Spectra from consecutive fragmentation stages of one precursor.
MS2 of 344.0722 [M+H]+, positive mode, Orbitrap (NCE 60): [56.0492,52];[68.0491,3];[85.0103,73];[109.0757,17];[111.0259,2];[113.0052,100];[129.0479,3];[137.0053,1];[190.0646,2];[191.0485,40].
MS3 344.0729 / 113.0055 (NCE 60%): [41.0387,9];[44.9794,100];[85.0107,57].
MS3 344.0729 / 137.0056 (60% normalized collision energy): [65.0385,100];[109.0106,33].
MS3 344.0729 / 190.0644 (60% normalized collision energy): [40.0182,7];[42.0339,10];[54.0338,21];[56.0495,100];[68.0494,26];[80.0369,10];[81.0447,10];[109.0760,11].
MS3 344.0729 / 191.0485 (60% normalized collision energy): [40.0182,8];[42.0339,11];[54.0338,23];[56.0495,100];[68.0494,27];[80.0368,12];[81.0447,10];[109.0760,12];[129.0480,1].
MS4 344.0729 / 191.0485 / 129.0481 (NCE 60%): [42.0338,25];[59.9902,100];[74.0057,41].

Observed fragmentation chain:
C13H18N3O4S2+, minus C6H13N3O3S gives C7H5OS+
C13H18N3O4S2+, minus C7H6O2S gives C6H12N3O2S+
- Neutral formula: C13H17N3O4S2
- What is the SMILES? c1cscc1C(CC(=O)O)NS(=O)(=O)c1cn(CC)c(C)n1
